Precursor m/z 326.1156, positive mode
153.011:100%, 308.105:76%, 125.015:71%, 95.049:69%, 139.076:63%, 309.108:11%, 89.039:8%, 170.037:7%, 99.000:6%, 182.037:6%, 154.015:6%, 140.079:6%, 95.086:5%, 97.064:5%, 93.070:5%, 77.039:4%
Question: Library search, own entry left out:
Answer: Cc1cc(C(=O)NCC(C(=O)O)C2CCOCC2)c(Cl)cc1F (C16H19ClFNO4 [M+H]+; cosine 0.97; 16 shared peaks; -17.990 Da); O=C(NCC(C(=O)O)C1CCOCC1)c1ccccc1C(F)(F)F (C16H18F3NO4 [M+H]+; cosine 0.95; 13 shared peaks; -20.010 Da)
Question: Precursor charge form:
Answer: [M+H]+
Question: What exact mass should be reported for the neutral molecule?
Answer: 325.1081
Question: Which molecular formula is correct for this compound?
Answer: C16H20ClNO4
Question: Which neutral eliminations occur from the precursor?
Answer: H2O (water) to 308.105
Question: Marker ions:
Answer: 125.015 = chlorobenzyl; 77.039 = phenyl
Question: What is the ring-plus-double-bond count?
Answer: 7
Question: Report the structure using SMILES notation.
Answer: Cc1cc(Cl)cc(C(=O)NCC(C(=O)O)C2CCOCC2)c1
Question: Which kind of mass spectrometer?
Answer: Bruker timsTOF Pro 2
Question: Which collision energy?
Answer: stepped 20/40/60 eV
Question: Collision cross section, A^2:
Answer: 177.6
